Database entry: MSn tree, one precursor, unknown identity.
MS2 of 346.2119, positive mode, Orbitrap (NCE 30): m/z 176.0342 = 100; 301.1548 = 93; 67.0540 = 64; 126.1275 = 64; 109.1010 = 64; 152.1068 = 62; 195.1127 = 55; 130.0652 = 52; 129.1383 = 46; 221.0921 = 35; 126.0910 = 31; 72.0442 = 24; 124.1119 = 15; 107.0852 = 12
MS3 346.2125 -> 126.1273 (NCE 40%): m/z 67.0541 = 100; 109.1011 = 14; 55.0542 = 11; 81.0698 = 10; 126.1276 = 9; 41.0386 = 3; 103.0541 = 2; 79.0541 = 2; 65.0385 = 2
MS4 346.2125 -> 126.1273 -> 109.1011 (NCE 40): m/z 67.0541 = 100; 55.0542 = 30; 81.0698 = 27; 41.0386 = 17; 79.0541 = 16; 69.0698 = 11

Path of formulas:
C19H28N3O3+ -(C11H12N2O3)-> C8H16N+ -(H3N)-> C8H13+
Precursor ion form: [M+H]+
Neutral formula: C19H27N3O3
Which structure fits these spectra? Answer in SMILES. COc1ccc(C(=O)N(C)C)cc1NC(=O)N1CCCC1C1CCC1
